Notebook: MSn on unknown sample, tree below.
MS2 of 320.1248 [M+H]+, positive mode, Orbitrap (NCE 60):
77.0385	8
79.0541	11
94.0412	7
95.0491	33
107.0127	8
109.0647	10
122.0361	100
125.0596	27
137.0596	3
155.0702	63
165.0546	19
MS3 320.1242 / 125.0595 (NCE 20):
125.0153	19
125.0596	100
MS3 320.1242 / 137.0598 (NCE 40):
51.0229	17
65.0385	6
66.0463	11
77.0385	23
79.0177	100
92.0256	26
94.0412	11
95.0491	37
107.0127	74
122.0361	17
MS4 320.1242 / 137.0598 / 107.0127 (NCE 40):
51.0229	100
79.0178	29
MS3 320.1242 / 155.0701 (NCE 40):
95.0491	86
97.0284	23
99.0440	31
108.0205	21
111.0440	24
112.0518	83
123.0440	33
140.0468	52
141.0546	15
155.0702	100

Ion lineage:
C15H18N3O5+, minus C8H9N3O3 gives C7H9O2+
C15H18N3O5+, minus C7H9N3O3 gives C8H9O2+, minus C2H6 gives C6H3O2+
- Provide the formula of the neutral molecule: C15H17N3O5
- Structural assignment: COc1cc(OC)cc(C(=O)N2CCC3(C2)NC(=O)NC3=O)c1
